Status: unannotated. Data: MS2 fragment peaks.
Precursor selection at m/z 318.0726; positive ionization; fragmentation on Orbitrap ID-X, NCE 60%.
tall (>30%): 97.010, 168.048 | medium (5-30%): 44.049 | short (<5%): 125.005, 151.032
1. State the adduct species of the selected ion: [M+H]+
2. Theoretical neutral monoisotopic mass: 317.0657
3. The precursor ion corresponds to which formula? C15H16N3OS2+
4. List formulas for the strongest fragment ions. 168.048 C8H10NOS+; 151.032 C7H7N2S+; 97.010 C5H5S+; 44.049 C2H6N+
5. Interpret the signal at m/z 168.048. C8H10NOS+
6. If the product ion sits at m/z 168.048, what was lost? C7H6N2S
7. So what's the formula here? C15H15N3OS2
8. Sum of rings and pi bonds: 10
9. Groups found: amide, thiophene, pyrazole
10. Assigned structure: O=C(Cc1cccs1)NCCn1ccc(-c2ccsc2)n1
